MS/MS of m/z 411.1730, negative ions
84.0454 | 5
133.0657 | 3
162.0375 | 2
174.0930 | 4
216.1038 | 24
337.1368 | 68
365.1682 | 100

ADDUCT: [M+HCOO]-
FORMULA: C22H23FN2O2
NEUTRAL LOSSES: CH2O2 (formic acid from the adduct) to 365.1682
SMILES: c1cc(C2(NC(=O)c3cccc(CN4CCCC4=O)c3)CCC2)ccc1F
INSTRUMENT: Bruker timsTOF Pro 2
COLLISION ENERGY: 20/40/60 eV combined
CCS: 201.7
